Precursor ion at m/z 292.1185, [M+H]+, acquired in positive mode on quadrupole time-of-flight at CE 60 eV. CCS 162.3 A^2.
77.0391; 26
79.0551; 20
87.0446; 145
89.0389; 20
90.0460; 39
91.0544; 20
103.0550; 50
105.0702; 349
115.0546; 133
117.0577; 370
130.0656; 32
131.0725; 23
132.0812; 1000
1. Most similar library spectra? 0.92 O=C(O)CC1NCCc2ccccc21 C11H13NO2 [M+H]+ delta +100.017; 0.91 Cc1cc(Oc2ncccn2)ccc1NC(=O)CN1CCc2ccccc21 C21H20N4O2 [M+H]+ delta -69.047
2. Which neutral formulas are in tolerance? C7H19ClFN5O4 (+0.9 ppm), C15H17NO5 (+1.9 ppm), C13H22FNOS2 (-5.0 ppm); 28 CHNOPSFCl formulas within 10 ppm
3. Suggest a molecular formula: C15H17NO5
4. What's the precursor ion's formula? C15H18NO5+
5. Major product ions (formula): 132.0812 C9H10N+; 117.0577 C8H7N+; 105.0702 C8H9+
6. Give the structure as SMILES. O=C(O)C1c2ccccc2CCN1C(=O)C1COCCO1
